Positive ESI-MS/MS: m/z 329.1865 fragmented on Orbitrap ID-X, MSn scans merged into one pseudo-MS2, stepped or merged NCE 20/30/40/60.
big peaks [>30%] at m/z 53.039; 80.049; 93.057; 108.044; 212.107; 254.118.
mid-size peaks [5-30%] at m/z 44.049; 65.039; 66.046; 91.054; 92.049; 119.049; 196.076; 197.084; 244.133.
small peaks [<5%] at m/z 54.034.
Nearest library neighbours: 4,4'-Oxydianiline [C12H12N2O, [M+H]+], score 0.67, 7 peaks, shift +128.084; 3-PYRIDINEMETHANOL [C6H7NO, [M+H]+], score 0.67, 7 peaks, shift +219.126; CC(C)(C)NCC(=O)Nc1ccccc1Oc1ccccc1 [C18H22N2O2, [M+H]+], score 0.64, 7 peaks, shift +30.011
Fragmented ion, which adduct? [M+H]+
Formula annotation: C19H24N2O3
Which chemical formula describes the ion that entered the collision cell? C19H25N2O3+
Assign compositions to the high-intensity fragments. 212.107 C14H14NO+; 108.044 C6H6NO+; 93.057 C6H7N+
Resolved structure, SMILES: COCCc1ccc(Oc2ccc(NC(=O)CC(C)N)cc2)cc1
